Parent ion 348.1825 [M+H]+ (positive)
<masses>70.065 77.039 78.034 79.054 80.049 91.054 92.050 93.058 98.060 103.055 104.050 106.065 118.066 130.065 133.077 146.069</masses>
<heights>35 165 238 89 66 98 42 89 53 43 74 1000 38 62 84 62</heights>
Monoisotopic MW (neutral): 347.1746. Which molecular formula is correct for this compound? C20H21N5O. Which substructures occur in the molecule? amide, benzene ring, pyridine. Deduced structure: CC(c1cccnc1)N(C(=O)Cn1cc(-c2ccccc2)nn1)C1CC1. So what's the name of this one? N-cyclopropyl-2-(4-phenyl-1H-1,2,3-triazol-1-yl)-N-[1-(pyridin-3-yl)ethyl]acetamide. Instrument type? Bruker timsTOF Pro 2. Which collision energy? 60 eV. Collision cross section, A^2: 178.0.
